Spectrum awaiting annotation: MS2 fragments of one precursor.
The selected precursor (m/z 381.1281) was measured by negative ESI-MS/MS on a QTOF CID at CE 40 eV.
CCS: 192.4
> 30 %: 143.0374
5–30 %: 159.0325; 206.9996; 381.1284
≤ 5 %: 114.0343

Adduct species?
[M-H]-
MONOISOTOPIC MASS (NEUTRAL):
382.1351
Parent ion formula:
C21H21N2O3S-
Which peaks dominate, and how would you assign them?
206.9996 C9H5NO3S-, 143.0374 C9H5NO-
What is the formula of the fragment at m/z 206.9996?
C9H5NO3S-
The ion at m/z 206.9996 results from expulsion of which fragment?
C12H16N
Formula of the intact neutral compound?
C21H22N2O3S
What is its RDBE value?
12
Functional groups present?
sulfonamide; benzene ring; pyridine; piperidine
Translate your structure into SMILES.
O=c1ccc2cc(S(=O)(=O)N3CCCCC3Cc3ccccc3)ccc2[nH]1
